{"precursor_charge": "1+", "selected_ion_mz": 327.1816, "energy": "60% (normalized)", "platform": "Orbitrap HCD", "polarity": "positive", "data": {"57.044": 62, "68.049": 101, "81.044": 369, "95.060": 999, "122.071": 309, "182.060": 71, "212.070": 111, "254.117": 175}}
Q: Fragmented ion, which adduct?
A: [M+H]+
Q: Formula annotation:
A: C18H22N4O2
Q: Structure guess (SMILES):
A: CNc1nc(C)cc(C(=O)N2CCCCc3c(OC)cccc32)n1
